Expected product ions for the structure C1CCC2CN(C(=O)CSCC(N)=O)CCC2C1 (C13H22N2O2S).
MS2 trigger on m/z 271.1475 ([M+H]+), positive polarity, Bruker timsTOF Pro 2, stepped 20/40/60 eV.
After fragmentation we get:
81.0701[13%] C6H9+
109.1021[10%] C8H13+
138.1285[51%] C9H16N+
140.1439[12%] C9H18N+
152.1443[78%] C10H18N+
184.1164[7%] C10H18NS+
212.1109[8%] C11H18NOS+
226.1263[96%] C12H20NOS+
254.1212[100%] C13H20NO2S+
256.1194[8%]
271.1476[43%] C13H23N2O2S+
Ion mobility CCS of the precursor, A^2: 162.0
